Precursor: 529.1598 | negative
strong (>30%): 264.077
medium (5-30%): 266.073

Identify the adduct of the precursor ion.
[2M-H]-
Anyone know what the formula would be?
C10H12ClN7
Major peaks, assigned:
264.077 C10H11ClN7-
Which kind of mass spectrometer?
Bruker timsTOF Pro 2
Energy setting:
stepped 20/40/60 eV
Collision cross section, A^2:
225.1
